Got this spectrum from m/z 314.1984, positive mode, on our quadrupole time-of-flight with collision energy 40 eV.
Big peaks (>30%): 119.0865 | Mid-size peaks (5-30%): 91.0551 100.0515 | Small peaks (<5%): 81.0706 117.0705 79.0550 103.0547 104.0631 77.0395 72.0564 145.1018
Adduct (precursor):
[M+H]+
Possible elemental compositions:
C14H24FN5O2 (-0.9 ppm), C17H23N5O (+2.8 ppm), C16H28ClN3O (-3.1 ppm), C9H27N7O3S (+4.8 ppm), C11H28ClN5O3 (+9.8 ppm); 16 CHNOPSFCl formulas within 10 ppm
Which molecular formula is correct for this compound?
C17H23N5O
Determine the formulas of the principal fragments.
119.0865 C9H11+; 91.0551 C7H7+; 81.0706 C6H9+
What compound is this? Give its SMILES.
Cc1ccc(C2(CNC(=O)Cn3cnnn3)CCCC2)c(C)c1
